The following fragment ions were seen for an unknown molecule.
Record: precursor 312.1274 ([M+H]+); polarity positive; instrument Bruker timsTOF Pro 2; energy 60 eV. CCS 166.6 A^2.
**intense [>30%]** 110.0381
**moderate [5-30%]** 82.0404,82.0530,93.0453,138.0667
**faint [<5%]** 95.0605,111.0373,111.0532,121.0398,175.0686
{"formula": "C13H15F2N5O2", "smiles": "CCn1cc(NC(=O)Nc2cccc(OCC(F)F)n2)cn1"}
